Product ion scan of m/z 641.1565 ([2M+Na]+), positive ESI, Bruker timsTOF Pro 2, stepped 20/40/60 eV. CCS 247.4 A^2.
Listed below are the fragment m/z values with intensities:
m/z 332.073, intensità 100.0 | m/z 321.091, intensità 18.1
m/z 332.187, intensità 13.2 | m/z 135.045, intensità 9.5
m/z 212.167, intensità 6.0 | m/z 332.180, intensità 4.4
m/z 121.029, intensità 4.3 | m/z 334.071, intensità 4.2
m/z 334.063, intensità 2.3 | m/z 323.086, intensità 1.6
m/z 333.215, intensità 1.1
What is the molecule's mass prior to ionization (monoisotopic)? 309.0835. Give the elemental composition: C15H16FNO3S. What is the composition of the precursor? C30H32F2N2NaO6S2+. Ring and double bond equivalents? 8. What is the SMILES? COc1ccc(F)cc1S(=O)(=O)Nc1cc(C)cc(C)c1. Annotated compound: N-(3,5-dimethylphenyl)-5-fluoro-2-methoxybenzene-1-sulfonamide.
